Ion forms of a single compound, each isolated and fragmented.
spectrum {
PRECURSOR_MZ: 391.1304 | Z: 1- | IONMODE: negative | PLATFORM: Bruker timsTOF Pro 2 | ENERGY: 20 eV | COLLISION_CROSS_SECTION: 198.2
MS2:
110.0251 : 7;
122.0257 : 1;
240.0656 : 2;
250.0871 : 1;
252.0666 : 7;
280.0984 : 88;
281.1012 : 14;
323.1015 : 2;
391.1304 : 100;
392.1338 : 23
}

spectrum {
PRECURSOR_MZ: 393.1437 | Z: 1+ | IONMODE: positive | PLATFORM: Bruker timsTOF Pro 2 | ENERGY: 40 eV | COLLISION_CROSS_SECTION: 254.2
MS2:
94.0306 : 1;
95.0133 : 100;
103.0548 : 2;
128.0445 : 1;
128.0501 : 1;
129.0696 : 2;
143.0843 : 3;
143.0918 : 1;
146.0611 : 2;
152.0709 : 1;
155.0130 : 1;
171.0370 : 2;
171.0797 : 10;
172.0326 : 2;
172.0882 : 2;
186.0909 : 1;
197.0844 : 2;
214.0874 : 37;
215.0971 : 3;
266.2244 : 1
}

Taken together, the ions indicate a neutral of 392.1377 from 391.1304 as [M-H]-, 392.1364 from 393.1437 as [M+H]+.
1. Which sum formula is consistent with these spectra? C22H20N2O5
2. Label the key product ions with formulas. from the [M+H]+ precursor, 214.0874 C13H12NO2+; 95.0133 C5H3O2+
3. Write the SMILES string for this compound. O=C(NC(Cc1ccccc1)C(=O)Nc1ccc2c(c1)OCCO2)c1ccco1
